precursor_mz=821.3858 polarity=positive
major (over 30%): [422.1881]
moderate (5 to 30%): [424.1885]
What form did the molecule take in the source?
[2M+Na]+
Monoisotopic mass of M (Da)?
399.1980
Give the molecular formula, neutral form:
C22H29N3O2S
Which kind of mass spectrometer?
Bruker timsTOF Pro 2
Collision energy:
40 eV
Collision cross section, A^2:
276.6
